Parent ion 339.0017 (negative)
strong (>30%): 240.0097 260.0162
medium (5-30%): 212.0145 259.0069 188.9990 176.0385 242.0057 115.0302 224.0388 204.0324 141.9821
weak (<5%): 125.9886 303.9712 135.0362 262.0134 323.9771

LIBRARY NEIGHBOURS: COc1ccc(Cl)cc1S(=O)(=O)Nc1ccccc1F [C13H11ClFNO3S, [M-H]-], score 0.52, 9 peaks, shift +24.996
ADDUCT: [M-H]-
CANDIDATE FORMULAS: C14H10ClFN2O3S (+1.5 ppm), C9H16ClF2O5PS (-6.7 ppm), C12H9ClF4N2OS (+8.7 ppm); 137 CHNOPSFCl formulas within 10 ppm
FORMULA: C14H10ClFN2O3S
FRAGMENTS: 323.9771 C13H6ClFN2O3S-; 303.9712 C13H5ClN2O3S-; 260.0162 C13H7FNO2S-; 135.0362 C7H4FN2-; 115.0302 C7H3N2-
NEUTRAL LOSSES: CH3 (a methyl radical) to 323.9771
GROUPS: methoxy, aniline nitrogen, nitrile, sulfonamide, benzene ring, aryl fluoride, aryl chloride
SMILES: COc1ccc(S(=O)(=O)Nc2ccc(C#N)cc2F)cc1Cl
INSTRUMENT: Bruker timsTOF Pro 2
COLLISION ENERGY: 40 eV
CCS: 172.9
